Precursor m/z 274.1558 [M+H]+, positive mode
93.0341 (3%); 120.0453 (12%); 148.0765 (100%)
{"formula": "C15H19N3O2", "precursor_ion": "C15H20N3O2+", "fragments": "148.0765 C9H10NO+; 120.0453 C7H6NO+", "rdbe": "8", "smiles": "CC(C)(C)c1nnc(CN2CCOc3ccccc32)o1", "name": "4-[(5-tert-butyl-1,3,4-oxadiazol-2-yl)methyl]-3,4-dihydro-2H-1,4-benzoxazine", "instrument": "Bruker timsTOF Pro 2", "collision_energy": "20/40/60 eV combined", "ccs": "232.0"}
